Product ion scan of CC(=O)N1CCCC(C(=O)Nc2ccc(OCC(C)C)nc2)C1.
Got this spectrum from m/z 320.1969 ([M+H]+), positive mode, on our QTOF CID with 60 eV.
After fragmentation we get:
{"peak_mz": [84.082, 93.045, 111.056, 112.076, 126.092, 187.088, 204.114], "intensity": [85, 12, 22, 100, 6, 5, 6]}
Collision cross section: 182.1
